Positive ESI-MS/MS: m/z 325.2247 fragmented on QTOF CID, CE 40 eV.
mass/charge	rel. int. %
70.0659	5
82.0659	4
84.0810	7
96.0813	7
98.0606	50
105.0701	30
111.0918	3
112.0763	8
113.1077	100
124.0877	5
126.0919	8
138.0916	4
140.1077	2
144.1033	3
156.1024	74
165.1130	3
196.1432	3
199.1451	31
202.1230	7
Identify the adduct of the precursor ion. [M+H]+
Anyone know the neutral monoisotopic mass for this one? 324.2161
Annotate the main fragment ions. 199.1451 C10H19N2O2+; 156.1024 C8H14NO2+; 126.0919 C7H12NO+; 113.1077 C6H13N2+; 98.0606 C5H8NO+
Empirical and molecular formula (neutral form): C16H28N4O3
Write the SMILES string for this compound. CC(C)(O)C(=O)N1CCCN(Cc2noc(C(C)(C)C)n2)CC1
